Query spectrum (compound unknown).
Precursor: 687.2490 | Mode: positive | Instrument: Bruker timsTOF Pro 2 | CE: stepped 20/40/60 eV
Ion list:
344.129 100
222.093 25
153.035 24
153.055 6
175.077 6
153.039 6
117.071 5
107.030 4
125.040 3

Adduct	[2M+H]+
Formula	C19H18FNO4
Smiles	c1(C(=O)N2CCCC2c2ccc3c(c2)OCO3)ccc(CO)c(F)c1
